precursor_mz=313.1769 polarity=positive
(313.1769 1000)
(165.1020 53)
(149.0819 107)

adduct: [M+H]+
neutral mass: 312.1699
formula: C16H20N6O
rdbe: 10
class: N-acylpiperidines
smiles: CC1CCN(C(=O)CC#N)CC1N(C)c1ncnc2[nH]ccc12
name: Tofacitinib
instrument: Orbitrap ID-X
collision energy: NCE 20
